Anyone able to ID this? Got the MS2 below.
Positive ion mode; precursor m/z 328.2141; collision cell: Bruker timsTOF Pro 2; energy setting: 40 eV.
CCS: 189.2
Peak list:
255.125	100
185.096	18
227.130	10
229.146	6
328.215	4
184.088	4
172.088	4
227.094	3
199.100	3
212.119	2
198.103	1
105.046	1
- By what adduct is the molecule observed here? [M+H]+
- Neutral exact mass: 327.2059
- Formula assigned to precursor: C18H26N5O+
- Identify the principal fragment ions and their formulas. 255.125 C14H15N4O+, 229.146 C13H17N4+, 227.130 C13H15N4+, 227.094 C12H11N4O+, 184.088 C11H10N3+, 172.088 C10H10N3+
- Calculated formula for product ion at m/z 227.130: C13H15N4+
- Which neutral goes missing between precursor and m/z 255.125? C4H11N
- Assigned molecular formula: C18H25N5O
- What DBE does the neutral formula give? 9
- Predicted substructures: urea, pyridine, piperidine, pyrazole
- Translate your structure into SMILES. CC(C)N(C)C(=O)N1CCC(c2cc(-c3ccncc3)[nH]n2)CC1
